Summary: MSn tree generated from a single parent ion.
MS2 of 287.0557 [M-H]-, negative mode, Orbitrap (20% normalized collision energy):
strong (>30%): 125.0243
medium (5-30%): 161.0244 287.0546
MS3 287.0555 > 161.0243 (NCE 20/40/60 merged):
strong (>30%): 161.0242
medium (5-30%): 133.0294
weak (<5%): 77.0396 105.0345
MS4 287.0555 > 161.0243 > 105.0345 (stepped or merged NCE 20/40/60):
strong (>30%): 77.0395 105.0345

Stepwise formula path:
C15H11O6- -(C6H6O3)-> C9H5O3- -(C2O2)-> C7H5O-
1. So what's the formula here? C15H12O6
2. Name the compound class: Flavonoids / Flavans
3. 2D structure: O=C1CC(c2c(O)cccc2O)Oc2cc(O)cc(O)c21
4. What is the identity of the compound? 4H-1-Benzopyran-4-one, 2-(2,6-dihydroxyphenyl)-2,3-dihydro-5,7-dihydroxy-, (2S)-
